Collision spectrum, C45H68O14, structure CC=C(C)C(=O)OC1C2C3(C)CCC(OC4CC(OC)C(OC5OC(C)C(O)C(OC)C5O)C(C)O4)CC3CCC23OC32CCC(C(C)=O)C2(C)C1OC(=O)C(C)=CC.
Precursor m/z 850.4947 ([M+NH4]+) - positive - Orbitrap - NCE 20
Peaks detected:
329.2116 = 20 "C21H29O3+"
311.2010 = 28 "C21H27O2+"
285.2217 = 42 "C20H29O+"
161.0807 = 8 "C7H13O4+"
145.0858 = 100 "C7H13O3+"
129.0544 = 12 "C6H9O3+"
113.0595 = 76 "C6H9O2+"
111.0438 = 16 "C6H7O2+"
97.0646 = 93 "C6H9O+"
95.0489 = 54 "C6H7O+"
85.0282 = 10 "C4H5O2+"
69.0332 = 23 "C4H5O+"
